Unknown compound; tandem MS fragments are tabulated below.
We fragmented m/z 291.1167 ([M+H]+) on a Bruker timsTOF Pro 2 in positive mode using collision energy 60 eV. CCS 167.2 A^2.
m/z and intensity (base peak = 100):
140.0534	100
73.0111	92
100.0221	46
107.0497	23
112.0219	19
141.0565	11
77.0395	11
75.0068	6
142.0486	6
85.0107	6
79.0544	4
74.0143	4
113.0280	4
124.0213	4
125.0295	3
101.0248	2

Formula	C15H18N2O2S
Smiles	Cc1cnc(C(C)(C)NC(=O)Cc2cccc(O)c2)s1
